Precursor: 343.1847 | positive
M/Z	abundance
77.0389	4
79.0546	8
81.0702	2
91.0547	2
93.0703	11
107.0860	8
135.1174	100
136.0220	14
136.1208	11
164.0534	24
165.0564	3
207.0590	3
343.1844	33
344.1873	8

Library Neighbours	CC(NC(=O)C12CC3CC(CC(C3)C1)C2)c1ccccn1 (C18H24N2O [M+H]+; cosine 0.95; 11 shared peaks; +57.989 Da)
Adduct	[M+H]+
Neutral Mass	342.1766
Candidate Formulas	C20H26N2OS (+2.5 ppm), C19H28ClFO2 (+3.6 ppm), C16H32ClFO2S (-6.2 ppm); 45 CHNOPSFCl formulas within 10 ppm
Formula	C20H26N2OS
Precursor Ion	C20H27N2OS+
Fragments	164.0534 C9H10NS+, 136.0220 C7H6NS+, 135.1174 C10H15+
Groups	amide, aniline nitrogen, thioether, benzene ring
Smiles	O=C(CN1CCSc2ccccc21)NC12CC3CC(CC(C3)C1)C2
Instrument	Bruker timsTOF Pro 2
Collision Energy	20/40/60 eV combined
Ccs	189.3
